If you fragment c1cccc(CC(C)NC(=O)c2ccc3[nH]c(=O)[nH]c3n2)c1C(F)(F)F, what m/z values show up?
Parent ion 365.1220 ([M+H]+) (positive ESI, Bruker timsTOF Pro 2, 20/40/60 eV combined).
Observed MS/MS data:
162.0308;100
134.0357;89
365.1229;27
159.0424;18
152.0463;9
179.0575;7
107.0250;6
305.1044;6
Ion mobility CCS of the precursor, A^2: 179.8
